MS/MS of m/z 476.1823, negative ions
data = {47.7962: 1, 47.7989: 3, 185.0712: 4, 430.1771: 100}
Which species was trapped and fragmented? [M+HCOO]-. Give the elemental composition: C25H25N3O4. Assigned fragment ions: 430.1771 C25H24N3O4-; 185.0712 C11H9N2O-. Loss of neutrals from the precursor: CH2O2 (formic acid from the adduct) to 430.1771. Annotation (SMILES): COc1cccc(COc2cn(C)c(C(=O)NCCc3c[nH]c4ccccc34)cc2=O)c1. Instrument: Orbitrap ID-X. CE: 15% (normalized).
